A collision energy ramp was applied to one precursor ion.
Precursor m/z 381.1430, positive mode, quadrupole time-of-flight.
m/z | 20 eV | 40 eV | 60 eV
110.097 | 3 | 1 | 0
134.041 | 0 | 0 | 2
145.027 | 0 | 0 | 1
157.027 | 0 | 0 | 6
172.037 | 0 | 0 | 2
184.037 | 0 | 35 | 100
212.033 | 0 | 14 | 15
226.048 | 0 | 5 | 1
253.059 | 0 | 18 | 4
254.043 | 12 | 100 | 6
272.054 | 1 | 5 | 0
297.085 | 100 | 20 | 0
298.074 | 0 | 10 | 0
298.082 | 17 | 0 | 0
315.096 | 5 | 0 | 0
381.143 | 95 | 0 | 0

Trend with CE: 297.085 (C14H12F3N2O2+) dominant early, 184.037 (C9H5F3N+) dominant late.
Adduct: [M+H]+
Proposed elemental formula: C19H19F3N2O3
Putative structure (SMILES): C(F)(F)(F)c1cccc(-c2nc(C(=O)N3CCOC4(CCC4)C3)c(C)o2)c1
